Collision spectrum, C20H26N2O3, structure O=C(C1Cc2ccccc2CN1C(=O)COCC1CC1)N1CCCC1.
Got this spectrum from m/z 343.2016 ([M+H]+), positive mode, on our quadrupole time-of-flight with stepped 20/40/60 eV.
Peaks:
m/z	rel. int.
272.130	100.0
273.131	89.4
201.079	59.8
190.089	56.5
244.133	34.7
255.149	5.5
278.163	5.3
